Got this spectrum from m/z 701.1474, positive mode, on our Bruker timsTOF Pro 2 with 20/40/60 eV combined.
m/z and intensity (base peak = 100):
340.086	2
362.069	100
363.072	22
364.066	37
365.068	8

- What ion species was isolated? [2M+Na]+
- Uncharged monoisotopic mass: 339.0786
- What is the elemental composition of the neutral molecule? C15H15ClFN3O3
- PRECURSOR_FORMULA: C30H30Cl2F2N6NaO6+
